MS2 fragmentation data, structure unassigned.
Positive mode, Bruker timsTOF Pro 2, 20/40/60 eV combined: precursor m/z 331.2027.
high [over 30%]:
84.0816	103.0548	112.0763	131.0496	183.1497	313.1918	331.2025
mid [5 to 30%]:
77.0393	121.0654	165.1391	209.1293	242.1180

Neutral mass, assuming [M+H]+: 331.2027 - 1.0073 = 330.1954 Da.
Considering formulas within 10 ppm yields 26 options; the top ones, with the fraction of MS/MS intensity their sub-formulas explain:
C12H26N8OS +1.2 ppm, 90%
C19H26N2O3 +3.3 ppm, 100%
C13H27N6O2P +6.4 ppm, 90%
C12H23FN8O2 +7.9 ppm, 90%
Final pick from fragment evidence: C19H26N2O3, at +3.3 ppm, RDBE 8.
Explaining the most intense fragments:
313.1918 C19H25N2O2+, loss of water (H2O)
242.1180 C15H16NO2+, loss of C4H11NO
183.1497 C10H19N2O+, loss of C9H8O2
165.1391 C10H17N2+, loss of C9H10O3
131.0496 C9H7O+, loss of C10H20N2O2
121.0654 C8H9O+, loss of C11H18N2O2
112.0763 C6H10NO+, loss of C13H17NO2
103.0548 C8H7+, loss of C11H20N2O3
84.0816 C5H10N+, loss of C14H17NO3; tetrahydropyridinium (piperidine type)
Proposed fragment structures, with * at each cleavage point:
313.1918 *CC(C(=O)N1CCCC(C(=O)NCC2CC2)C1)c1ccccc1
242.1180 *CC(C(=O)N1CCCC(C(*)=O)C1)c1ccccc1
183.1497 *N1CCCC(C(=O)NCC2CC2)C1
131.0496 *CC(C(*)=O)c1ccccc1
With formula C19H26N2O3, the structure that explains the spectrum is O=C(NCC1CC1)C1CCCN(C(=O)C(CO)c2ccccc2)C1.
